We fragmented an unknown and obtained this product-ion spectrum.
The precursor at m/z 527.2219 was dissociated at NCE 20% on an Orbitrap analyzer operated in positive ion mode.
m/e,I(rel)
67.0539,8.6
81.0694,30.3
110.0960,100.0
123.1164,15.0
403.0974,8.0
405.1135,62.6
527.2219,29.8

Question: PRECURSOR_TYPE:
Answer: [M]+
Question: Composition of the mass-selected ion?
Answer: C30H37Cl2N2O2+
Question: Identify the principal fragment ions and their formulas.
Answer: 405.1135 C21H23Cl2N2O2+; 110.0960 C7H12N+; 81.0694 C6H9+
Question: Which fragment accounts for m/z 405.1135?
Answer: C21H23Cl2N2O2+
Question: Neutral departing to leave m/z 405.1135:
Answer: C9H14
Question: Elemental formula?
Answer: C30H37Cl2N2O2+
Question: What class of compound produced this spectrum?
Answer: Organoheterocyclic compounds > Benzopyrans > 1-benzopyrans
Question: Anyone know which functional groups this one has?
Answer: amide, quaternary ammonium, benzene ring, piperidine, aryl chloride
Question: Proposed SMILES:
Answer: CC[N+]1(CC2=CCCCCCC2)CCC(NC(=O)C2c3cc(Cl)ccc3Oc3ccc(Cl)cc32)CC1
